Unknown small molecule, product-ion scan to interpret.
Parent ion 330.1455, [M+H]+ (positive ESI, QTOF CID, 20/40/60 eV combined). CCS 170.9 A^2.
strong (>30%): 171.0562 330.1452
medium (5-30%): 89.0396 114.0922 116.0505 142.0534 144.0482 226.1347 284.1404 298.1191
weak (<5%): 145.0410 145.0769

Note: [M+H]+ assumed; M = 330.1455 - 1.0073 = 329.1382 Da.
We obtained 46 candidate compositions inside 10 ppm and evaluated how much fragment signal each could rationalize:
C17H19N3O4 +2.0 ppm, 97%
C13H26F2NO2PS -2.3 ppm, 89%
C15H24NO5P -3.0 ppm, 97%
C13H23F3NO3P +4.4 ppm, 89%
C16H22F2NO2P +7.9 ppm, 97%
Rather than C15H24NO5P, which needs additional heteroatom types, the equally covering C17H19N3O4 is selected (+2.0 ppm, RDBE 10).
Top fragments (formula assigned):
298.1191 C16H16N3O3+, loss of methanol (CH4O)
284.1404 C16H18N3O2+, loss of formic acid (or H2O + CO) (CH2O2)
226.1347 C14H16N3+, loss of C3H4O4
171.0562 C10H7N2O+, loss of C7H13NO3
145.0769 C9H9N2+, loss of C8H11NO4
142.0534 C9H6N2+, loss of C8H14NO4
114.0922 C6H12NO+, loss of C11H8N2O3
Suggested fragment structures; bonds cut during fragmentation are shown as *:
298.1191 *CC1(C(=O)O)CCCN1C(=O)c1ccnn1-c1ccccc1
284.1404 *C1(COC)CCCN1C(=O)c1ccnn1-c1ccccc1
171.0562 *C(=O)c1ccnn1-c1ccccc1
145.0769 *c1ccnn1-c1ccccc1
Record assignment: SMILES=COCC1(C(=O)O)CCCN1C(=O)c1ccnn1-c1ccccc1; formula=C17H19N3O4
